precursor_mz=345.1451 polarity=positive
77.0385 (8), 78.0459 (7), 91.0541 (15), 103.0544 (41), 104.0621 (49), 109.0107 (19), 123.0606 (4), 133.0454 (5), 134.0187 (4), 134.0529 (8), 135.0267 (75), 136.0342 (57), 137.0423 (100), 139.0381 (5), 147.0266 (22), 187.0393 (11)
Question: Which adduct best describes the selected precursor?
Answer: [M+H]+
Question: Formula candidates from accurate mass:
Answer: C17H26FO2PS (+0.9 ppm), C16H22F2N2O2S (+2.4 ppm), C12H29N2O3PS2 (+6.1 ppm), C11H25N2O8P (+8.6 ppm); 70 CHNOPSFCl formulas within 10 ppm
Question: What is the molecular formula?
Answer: C16H22F2N2O2S
Question: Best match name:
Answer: 4-{[(1-{4-[(difluoromethyl)sulfanyl]phenyl}ethyl)amino]methyl}oxane-4-carboxamide
Question: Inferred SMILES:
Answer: CC(NCC1(C(N)=O)CCOCC1)c1ccc(SC(F)F)cc1
Question: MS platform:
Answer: Bruker timsTOF Pro 2
Question: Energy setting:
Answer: 60 eV
Question: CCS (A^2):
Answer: 180.1
